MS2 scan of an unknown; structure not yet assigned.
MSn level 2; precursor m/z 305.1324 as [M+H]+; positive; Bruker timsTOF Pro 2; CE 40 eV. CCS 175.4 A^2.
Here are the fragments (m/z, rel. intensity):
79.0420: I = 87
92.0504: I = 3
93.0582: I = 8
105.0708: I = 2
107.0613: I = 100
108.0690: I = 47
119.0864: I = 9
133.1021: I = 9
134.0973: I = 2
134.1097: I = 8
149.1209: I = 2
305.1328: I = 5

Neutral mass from [M+H]+: 305.1324 - 1.0073 = 304.1251 Da.
Taking C16H20N2O2S from the 42 candidates at 10 ppm (+1.9 ppm error, RDBE 8).
Working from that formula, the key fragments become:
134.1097 C10H14+, loss of C6H7N2O2S
133.1021 C10H13+, loss of C6H8N2O2S
119.0864 C9H11+, loss of C7H10N2O2S
108.0690 C6H8N2+, loss of C10H13O2S
107.0613 C6H7N2+, loss of C10H14O2S
93.0582 C6H7N+, loss of C10H14NO2S
79.0420 C5H5N+, loss of C11H16NO2S
Fragment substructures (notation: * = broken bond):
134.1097 *c1c(C)c(C)cc(C)c1C
133.1021 *c1c(C)c(C)cc(C)c1C
108.0690 *NCc1cccnc1
107.0613 *NCc1cccnc1
These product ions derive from Cc1cc(C)c(C)c(S(=O)(=O)NCc2cccnc2)c1C, molecular formula C16H20N2O2S.
